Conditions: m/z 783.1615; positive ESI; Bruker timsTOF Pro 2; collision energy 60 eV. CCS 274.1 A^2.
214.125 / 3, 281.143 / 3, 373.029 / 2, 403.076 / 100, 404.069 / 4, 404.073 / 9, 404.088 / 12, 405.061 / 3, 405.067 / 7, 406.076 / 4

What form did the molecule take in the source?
[2M+Na]+
Formula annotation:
C17H20N2O4S2
Structure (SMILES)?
COc1ccc(S(=O)(=O)N2CCN(C(=O)c3sccc3C)CC2)cc1
